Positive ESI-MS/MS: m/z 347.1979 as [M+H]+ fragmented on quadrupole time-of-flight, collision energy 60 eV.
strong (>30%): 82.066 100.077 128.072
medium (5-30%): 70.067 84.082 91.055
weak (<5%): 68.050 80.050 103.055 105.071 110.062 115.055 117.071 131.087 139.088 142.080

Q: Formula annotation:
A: C19H26N2O4
Q: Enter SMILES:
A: C(=O)(O)C1CCCN1CC(=O)NCC1(c2ccccc2)CCOCC1
